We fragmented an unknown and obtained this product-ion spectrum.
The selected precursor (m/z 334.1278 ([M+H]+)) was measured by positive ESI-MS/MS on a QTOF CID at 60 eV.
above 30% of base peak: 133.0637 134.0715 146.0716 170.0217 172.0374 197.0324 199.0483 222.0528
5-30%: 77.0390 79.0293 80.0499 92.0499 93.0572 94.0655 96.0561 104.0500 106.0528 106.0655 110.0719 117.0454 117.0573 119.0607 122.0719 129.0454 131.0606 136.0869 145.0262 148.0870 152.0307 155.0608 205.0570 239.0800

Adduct [M+H]+ -> M = 334.1278 - 1.0073 = 333.1205 Da
64 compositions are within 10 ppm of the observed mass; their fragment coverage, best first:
C16H14F3N5 +1.2 ppm, 100%
C11H20N5O5P +1.0 ppm, 96%
C18H15N5O2 -6.2 ppm, 95%
C13H15N7O4 +5.9 ppm, 93%
Formula C16H14F3N5 matches the most product ion signal (+1.2 ppm, 11 rings plus double bonds).
Explained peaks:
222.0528 C12H7F3N+, loss of C4H8N4
199.0483 C9H6F3N2+, loss of C7H9N3
197.0324 C9H4F3N2+, loss of C7H11N3
172.0374 C8H5F3N+, loss of C8H10N4
170.0217 C8H3F3N+, loss of C8H12N4
146.0716 C8H8N3+, loss of C8H7F3N2
134.0715 C7H8N3+, loss of C9H7F3N2
133.0637 C7H7N3+, loss of C9H8F3N2
96.0561 C4H6N3+, loss of C12H9F3N2
Substructure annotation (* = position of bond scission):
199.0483 *CN(*)c1ccc(C(F)(F)F)cc1C#N
197.0324 *CN(*)c1ccc(C(F)(F)F)cc1C#N
172.0374 *c1ccc(C(F)(F)F)cc1C#N
170.0217 *c1ccc(C(F)(F)F)cc1C#N
Here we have 2-[2-(6-aminopyridazin-3-yl)pyrrolidin-1-yl]-5-(trifluoromethyl)benzonitrile, C16H14F3N5, whose SMILES is N#Cc1cc(C(F)(F)F)ccc1N1CCCC1c1ccc(N)nn1.
